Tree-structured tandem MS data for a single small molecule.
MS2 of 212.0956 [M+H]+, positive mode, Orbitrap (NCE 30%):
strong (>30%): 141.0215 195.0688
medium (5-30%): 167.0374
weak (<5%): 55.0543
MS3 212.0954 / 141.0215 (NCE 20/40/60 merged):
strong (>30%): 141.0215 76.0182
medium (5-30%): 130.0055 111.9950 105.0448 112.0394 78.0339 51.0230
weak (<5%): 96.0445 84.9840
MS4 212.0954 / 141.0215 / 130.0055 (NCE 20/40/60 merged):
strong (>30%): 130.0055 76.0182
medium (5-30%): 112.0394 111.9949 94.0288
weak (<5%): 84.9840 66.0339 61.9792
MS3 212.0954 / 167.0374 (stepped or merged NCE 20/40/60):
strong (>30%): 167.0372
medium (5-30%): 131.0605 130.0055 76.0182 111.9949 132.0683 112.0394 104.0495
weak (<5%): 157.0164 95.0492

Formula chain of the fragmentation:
C10H15ClN3+, minus C4H9N gives C6H6ClN2+
C10H15ClN3+, minus C2H7N gives C8H8ClN2+
Formula: C10H14ClN3
Smiles: NC1CCN(c2cccc(Cl)n2)CC1
